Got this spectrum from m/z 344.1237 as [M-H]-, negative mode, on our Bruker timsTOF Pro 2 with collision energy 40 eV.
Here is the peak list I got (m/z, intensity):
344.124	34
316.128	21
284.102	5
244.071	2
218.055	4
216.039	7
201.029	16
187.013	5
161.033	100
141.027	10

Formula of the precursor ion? C15H17F3N3O3-
Label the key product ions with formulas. 316.128 C14H17F3N3O2-, 284.102 C13H13F3N3O-, 218.055 C8H7F3N3O-, 216.039 C8H5F3N3O-, 201.029 C8H4F3N2O-, 187.013 C7H2F3N2O-, 161.033 C6H4F3N2-, 141.027 C6H3F2N2-
What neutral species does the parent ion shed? CO (carbon monoxide) to 316.128
Based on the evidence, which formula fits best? C15H18F3N3O3
DBE: 7
Which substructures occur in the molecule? amide, lactam, methoxy, pyridine, trifluoromethyl
Give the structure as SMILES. O=C1C(OC)CCCCN1CC(=O)Nc1ccc(C(F)(F)F)nc1
